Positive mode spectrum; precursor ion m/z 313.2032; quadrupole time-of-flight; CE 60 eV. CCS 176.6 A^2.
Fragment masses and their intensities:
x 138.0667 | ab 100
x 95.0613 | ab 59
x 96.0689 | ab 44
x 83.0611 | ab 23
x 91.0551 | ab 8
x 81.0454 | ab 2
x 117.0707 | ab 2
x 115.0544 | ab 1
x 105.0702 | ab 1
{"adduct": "[M+H]+", "precursor_ion": "C18H25N4O+", "diagnostic_ions": "91.0551 = benzyl/tropylium", "formula": "C18H24N4O", "smiles": "Cn1cncc1CNC(=O)N1CCCC1(C)Cc1ccccc1"}
